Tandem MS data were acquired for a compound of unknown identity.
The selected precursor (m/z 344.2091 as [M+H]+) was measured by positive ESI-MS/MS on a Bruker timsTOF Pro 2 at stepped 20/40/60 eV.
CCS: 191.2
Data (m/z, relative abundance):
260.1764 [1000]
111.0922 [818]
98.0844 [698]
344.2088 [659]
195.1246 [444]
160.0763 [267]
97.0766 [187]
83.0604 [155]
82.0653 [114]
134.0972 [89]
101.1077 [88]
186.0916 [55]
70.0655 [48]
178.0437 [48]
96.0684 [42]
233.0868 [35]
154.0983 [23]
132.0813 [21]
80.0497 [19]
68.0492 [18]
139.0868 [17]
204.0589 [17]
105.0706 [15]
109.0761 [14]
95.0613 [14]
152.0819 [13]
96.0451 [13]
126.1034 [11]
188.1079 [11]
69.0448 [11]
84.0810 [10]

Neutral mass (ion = [M+H]+): 344.2091 - 1.0073 = 343.2018 Da.
10 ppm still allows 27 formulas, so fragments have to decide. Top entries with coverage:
C9H27FN9O2P +2.6 ppm, 82%
C18H25N5O2 +2.9 ppm, 98%
C13H25F4N5O +6.7 ppm, 74%
C13H23F2N9 -7.6 ppm, 90%
C15H26F5N3 -8.3 ppm, 86%
The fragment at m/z 154.0983 argues against C13H23F2N9, since only C18H25N5O2 gives a fit, namely C7H12N3O+.
Of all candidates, C18H25N5O2 explains the product ions best (+2.9 ppm, RDBE 9).
Fragments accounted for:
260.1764 C15H22N3O+, loss of C3H4N2O
195.1246 C9H15N4O+, loss of C9H11NO
160.0763 C10H10NO+, loss of C8H16N4O
111.0922 C6H11N2+, loss of C12H15N3O2
98.0844 C5H10N2+, loss of C13H16N3O2
The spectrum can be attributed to N-(2,3-dimethylphenyl)-2-{4-[(3-methyl-1,2,4-oxadiazol-5-yl)methyl]piperazin-1-yl}acetamide, C18H25N5O2, Cc1noc(CN2CCN(CC(=O)Nc3cccc(C)c3C)CC2)n1.
